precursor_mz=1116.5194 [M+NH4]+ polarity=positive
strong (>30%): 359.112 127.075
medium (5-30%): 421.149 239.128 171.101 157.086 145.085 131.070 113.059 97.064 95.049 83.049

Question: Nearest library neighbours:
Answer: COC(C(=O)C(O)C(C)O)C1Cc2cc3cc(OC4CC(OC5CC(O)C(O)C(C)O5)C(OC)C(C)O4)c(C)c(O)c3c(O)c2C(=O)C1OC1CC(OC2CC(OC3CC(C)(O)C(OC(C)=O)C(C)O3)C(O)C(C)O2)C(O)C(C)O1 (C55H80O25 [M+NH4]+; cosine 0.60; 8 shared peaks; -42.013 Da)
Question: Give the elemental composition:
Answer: C53H78O24
Question: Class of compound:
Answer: Organooxygen compounds / Carbohydrates and carbohydrate conjugates
Question: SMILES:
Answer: COC(C(=O)C(O)C(C)O)C1Cc2cc3cc(OC4CC(OC5CC(O)C(O)C(C)O5)C(OC)C(C)O4)c(C)c(O)c3c(O)c2C(=O)C1OC1CC(OC2CC(OC3CC(C)(O)C(O)C(C)O3)C(O)C(C)O2)C(O)C(C)O1
Question: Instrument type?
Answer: Orbitrap ID-X
Question: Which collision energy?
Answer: NCE 20
